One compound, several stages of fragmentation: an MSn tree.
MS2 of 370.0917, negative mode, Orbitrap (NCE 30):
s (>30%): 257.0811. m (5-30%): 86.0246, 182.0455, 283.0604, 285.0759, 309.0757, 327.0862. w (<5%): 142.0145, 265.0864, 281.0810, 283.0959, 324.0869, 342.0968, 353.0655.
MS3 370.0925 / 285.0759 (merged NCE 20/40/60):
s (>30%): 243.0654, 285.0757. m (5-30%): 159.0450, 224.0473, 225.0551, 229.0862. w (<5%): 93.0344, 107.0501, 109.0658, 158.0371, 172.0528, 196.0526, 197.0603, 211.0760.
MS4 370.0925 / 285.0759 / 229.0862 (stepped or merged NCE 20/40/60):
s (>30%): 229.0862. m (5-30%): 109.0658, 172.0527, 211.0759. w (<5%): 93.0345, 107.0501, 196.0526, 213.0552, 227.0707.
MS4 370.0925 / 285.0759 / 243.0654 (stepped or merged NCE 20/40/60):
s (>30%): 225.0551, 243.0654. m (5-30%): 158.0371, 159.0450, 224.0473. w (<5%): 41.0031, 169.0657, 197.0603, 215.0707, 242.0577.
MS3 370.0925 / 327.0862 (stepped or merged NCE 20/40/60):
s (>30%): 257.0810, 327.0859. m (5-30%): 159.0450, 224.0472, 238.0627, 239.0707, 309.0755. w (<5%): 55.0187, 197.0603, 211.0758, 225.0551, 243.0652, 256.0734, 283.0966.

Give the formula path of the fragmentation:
C19H16NO7-, minus C3H3NO2 gives C16H13O5-, minus C2O2 gives C14H13O3-
C19H16NO7-, minus C3H3NO2 gives C16H13O5-, minus C2H2O gives C14H11O4-
C19H16NO7-, minus CHNO gives C18H15O6-
{"adduct": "[M-H]-", "formula": "C19H17NO7", "class": "Tetracyclines", "smiles": "c1cc(O)c2c(c1)CC1CC3CC(=O)C(C(N)=O)=C(O)C3(O)C(=O)C1=C2O", "name": "Incyclinide"}
